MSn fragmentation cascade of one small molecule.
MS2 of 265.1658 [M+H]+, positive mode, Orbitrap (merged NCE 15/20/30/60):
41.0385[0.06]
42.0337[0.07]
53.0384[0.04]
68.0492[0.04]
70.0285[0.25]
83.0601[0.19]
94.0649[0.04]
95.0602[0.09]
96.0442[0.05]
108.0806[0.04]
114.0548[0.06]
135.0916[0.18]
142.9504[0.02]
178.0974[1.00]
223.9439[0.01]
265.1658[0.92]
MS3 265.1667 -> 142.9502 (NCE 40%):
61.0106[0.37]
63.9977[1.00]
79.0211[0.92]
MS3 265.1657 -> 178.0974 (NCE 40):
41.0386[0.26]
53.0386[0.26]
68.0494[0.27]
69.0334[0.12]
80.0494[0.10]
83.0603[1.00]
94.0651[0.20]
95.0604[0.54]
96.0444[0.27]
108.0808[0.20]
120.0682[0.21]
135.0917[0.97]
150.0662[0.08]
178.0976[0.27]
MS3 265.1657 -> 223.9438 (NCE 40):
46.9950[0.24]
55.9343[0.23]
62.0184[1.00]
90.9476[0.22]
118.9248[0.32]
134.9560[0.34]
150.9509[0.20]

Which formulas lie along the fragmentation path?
C13H21N4O2+ -(C4H9NO)-> C9H12N3O+
Formula: C13H20N4O2
Smiles: Cc1cnn(C2CCN(C(=O)N3CCOCC3)C2)c1
